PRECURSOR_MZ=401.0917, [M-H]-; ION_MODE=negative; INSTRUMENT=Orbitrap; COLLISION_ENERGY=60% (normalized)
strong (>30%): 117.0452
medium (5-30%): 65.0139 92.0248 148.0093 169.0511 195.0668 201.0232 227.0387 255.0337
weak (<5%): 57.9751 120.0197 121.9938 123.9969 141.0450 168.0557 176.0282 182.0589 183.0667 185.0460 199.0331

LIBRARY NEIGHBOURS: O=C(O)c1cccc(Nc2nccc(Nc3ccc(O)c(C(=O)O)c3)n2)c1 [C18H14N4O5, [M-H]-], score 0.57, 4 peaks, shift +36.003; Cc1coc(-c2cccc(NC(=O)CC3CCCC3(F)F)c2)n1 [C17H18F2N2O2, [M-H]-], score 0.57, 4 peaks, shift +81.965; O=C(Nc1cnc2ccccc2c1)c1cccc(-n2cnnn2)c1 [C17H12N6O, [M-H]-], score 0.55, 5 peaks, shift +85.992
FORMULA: C19H14N8OS
PRECURSOR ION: C19H13N8OS-
SMILES: O=c1cc(CSc2nnnn2-c2ccccc2)nc2nc(-c3ccccc3)[nH]n12
